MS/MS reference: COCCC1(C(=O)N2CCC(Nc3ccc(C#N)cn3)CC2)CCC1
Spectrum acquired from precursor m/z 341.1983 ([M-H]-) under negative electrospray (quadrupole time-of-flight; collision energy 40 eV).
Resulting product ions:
INTENSE, > 30 %	118.041	281.142
MODERATE, 5–30 %	117.046	144.057	172.089	199.099	313.168	341.200
FAINT, ≤ 5 %	91.031	96.045	309.173
CCS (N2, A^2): 192.8
